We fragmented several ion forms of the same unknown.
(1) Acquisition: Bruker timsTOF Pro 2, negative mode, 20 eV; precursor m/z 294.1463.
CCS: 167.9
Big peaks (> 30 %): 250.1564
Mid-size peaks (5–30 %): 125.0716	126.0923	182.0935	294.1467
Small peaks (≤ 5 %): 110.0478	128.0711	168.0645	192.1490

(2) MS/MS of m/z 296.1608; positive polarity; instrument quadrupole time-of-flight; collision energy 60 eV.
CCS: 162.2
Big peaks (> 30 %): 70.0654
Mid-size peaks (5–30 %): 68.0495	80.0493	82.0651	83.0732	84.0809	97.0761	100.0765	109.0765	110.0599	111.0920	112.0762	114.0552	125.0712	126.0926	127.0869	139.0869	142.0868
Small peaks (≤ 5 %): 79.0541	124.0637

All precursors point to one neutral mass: 295.1536 from 294.1463 as [M-H]-; 295.1535 from 296.1608 as [M+H]+.
1. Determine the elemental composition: C14H21N3O4
2. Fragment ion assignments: from the [M-H]- precursor, 250.1564 C13H20N3O2-; 182.0935 C8H12N3O2-; 128.0711 C6H10NO2-; 126.0923 C7H12NO-; 125.0716 C6H9N2O-
3. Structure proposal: Cc1nn(C)c(C)c1OCC(=O)N1CCCC1CC(=O)O
